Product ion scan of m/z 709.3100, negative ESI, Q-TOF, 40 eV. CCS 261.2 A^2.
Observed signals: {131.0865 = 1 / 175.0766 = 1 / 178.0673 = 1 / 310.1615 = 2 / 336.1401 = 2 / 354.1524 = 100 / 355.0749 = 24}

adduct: [2M-H]-
neutral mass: 355.1584
formula: C21H22FNO3
rdbe: 11
smiles: O=C(O)CCC(Cc1ccccc1)NC(=O)C1CC1c1cccc(F)c1
